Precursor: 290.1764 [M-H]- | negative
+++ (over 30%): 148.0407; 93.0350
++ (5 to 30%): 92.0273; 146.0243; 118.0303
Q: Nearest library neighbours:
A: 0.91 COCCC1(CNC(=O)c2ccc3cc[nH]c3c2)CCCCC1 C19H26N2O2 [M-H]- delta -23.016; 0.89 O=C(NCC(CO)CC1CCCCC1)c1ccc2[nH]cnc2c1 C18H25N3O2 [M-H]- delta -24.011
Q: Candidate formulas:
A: C17H25NO3 (+0.8 ppm), C10H25N7OS (-1.6 ppm), C12H26ClN5O (+3.7 ppm), C11H26N5O2P (+4.3 ppm); 9 CHNOPSFCl formulas within 10 ppm
Q: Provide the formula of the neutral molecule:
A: C17H25NO3
Q: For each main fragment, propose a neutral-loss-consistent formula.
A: 148.0407 C8H6NO2-, 118.0303 C7H4NO-, 93.0350 C6H5O-, 92.0273 C6H4O-
Q: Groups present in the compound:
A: amide; phenol; benzene ring
Q: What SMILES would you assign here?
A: CC(C)(CNC(=O)c1cccc(O)c1)CC1CCOCC1
Q: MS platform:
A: Bruker timsTOF Pro 2
Q: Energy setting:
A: 60 eV
Q: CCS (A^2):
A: 180.0
